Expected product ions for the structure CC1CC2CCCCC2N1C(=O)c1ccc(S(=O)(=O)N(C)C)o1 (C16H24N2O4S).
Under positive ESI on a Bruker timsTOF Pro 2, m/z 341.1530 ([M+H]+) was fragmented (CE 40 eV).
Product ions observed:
202.0177 100
81.0704 34
138.0556 30
110.0605 27
82.0658 13
219.0446 13
123.1175 9
Ion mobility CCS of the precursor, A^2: 179.3
